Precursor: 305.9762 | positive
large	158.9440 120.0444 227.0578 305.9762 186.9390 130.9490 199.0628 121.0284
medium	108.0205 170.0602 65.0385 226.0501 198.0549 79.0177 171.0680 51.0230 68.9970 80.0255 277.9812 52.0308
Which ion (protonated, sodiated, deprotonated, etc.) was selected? [M+H]+. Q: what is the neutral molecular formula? C13H8BrNO3. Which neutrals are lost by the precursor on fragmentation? Br (a bromine radical) to 227.0578, BrH (hydrogen bromide) to 226.0501. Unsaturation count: 10. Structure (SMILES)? Oc1ccc(-c2nc3cc(O)cc(Br)c3o2)cc1. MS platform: Orbitrap ID-X. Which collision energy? NCE 60.
